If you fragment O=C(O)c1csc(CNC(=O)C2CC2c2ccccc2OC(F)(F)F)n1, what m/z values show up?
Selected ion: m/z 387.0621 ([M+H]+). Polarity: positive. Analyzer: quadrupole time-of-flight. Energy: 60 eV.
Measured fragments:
intense, 30-100%: 115.0550; 145.0456 [C7H7F2O+]. moderate, 5-30%: 125.0394 [C7H6FO+]; 133.0459; 142.0418 [C10H6O+]; 143.0501; 144.0574 [C10H8O+]; 211.0373 [C11H6F3O+].
